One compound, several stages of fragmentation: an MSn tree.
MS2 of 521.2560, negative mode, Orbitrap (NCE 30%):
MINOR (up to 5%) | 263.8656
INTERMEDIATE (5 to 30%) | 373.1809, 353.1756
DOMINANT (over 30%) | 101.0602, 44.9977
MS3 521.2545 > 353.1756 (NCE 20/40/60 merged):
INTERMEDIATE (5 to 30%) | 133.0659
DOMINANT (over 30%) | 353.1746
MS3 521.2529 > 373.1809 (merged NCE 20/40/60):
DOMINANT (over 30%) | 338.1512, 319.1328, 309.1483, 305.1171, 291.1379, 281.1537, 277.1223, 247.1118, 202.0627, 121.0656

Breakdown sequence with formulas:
C28H38FO8- -(C6H13FO4)-> C22H25O4-
Q: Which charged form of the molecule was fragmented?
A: [M+HCOO]-
Q: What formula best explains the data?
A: C27H37FO6
Q: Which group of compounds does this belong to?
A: Hydroxysteroids
Q: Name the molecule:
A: Betamethasone valerate
Q: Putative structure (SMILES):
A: CCCCC(=O)OC1(C(=O)CO)C(C)CC2C3CCC4=CC(=O)C=CC4(C)C3(F)C(O)CC21C
